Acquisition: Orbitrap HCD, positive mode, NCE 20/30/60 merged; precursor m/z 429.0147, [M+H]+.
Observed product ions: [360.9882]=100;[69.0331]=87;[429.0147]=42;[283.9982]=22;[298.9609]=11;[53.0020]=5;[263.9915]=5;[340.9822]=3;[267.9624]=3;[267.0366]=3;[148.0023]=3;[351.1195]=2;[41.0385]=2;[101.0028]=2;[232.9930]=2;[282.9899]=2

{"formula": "C17H12Cl2F2N4OS", "smiles": "O=C(Nc1ncc(-c2cc(C(F)F)nn2-c2c(Cl)cccc2Cl)s1)C1CC1", "name": "BMS-3"}
